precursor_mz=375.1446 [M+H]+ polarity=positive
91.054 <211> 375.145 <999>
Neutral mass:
374.1379
Assigned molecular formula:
C21H18N4O3
What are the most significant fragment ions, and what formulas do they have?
91.054 C7H7+
Rings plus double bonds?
15
What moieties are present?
ester; benzene ring; pyrazole; pyrimidine
Candidate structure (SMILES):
Cc1ccccc1-n1ncc2c(=O)n(CC(=O)OCc3ccccc3)cnc21
Instrument:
Orbitrap ID-X
CE:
20% (normalized)
